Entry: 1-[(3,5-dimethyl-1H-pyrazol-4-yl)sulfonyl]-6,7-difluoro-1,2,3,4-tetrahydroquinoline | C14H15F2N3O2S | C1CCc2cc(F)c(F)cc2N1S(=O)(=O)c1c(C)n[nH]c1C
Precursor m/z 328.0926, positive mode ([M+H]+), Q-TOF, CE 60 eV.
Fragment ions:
tall (30-100%): 95.0612 96.0689 [C5H8N2+] 168.0628 [C9H8F2N+]. medium (5-30%): 81.0449 [C4H5N2+] 127.0363 [C7H5F2+] 148.0563 153.0387 154.0466 [C8H6F2N+]. short (0-5%): 121.0461 141.0525 [C8H7F2+].
